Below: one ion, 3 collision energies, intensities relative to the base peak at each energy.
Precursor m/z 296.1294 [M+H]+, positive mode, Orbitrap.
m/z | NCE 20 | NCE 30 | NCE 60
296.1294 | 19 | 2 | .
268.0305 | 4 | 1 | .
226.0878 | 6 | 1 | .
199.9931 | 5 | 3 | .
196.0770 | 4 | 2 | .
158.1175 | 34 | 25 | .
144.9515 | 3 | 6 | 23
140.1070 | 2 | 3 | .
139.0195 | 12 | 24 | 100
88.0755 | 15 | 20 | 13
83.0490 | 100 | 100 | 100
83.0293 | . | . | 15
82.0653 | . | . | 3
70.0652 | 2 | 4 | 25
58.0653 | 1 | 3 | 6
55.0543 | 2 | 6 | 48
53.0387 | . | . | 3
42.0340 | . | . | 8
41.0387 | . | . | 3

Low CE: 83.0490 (C5H7O+) most intense. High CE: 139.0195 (C7H4FO2+) most intense.
Formula	C15H18FNO4
Smiles	CC1CN(C(=O)c2c(O)cccc2F)CC2(CCOC2)O1
